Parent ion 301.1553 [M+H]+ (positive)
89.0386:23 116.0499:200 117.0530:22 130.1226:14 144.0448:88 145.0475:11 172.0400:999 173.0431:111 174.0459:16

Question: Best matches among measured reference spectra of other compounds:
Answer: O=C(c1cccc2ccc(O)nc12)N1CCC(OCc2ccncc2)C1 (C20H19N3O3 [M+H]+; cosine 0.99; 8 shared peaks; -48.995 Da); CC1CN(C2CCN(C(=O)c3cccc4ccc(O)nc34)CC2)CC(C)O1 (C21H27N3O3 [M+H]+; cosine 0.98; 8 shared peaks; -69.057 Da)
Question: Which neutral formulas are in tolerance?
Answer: C10H26ClN4O2P (-0.6 ppm), C17H20N2O3 (+2.1 ppm), C17H23ClF2 (+8.0 ppm); 33 CHNOPSFCl formulas within 10 ppm
Question: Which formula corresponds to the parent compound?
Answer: C17H20N2O3
Question: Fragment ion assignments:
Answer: 172.0400 C10H6NO2+; 144.0448 C9H6NO+; 116.0499 C8H6N+
Question: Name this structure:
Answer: 8-[3-(methoxymethyl)-3-methylpyrrolidine-1-carbonyl]quinolin-2-ol
Question: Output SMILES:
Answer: c1cc(O)nc2c(C(=O)N3CCC(C)(COC)C3)cccc12
Question: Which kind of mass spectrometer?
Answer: Bruker timsTOF Pro 2
Question: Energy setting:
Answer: 40 eV
Question: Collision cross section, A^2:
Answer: 169.6
